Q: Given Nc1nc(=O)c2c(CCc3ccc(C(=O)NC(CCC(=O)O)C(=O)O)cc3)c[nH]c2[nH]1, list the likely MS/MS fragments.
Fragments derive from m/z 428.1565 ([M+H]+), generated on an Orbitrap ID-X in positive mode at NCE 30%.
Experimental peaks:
BEGIN PEAKS
57.0699 2 [C4H9+]
119.0489 12 [C8H7O+]
163.0613 70 [C7H7N4O+]
281.1033 5 [C15H13N4O2+]
299.1135 100
END PEAKS
